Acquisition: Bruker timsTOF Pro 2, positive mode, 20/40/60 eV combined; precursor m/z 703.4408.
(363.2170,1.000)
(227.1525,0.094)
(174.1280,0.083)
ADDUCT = [2M+Na]+
NEUTRAL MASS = 340.2263
FORMULA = C20H28N4O
GROUPS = amide; tertiary amine; benzene ring; piperidine; pyrazole
SMILES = C1CC(N(C)C(=O)Cn2nc(C)cc2C)CN(Cc2ccccc2)C1
